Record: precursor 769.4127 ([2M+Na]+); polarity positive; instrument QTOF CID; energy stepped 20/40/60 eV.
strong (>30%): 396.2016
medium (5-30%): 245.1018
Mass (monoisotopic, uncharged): 373.2114. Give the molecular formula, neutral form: C19H27N5O3. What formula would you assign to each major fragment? 396.2016 C19H27N5NaO3+.
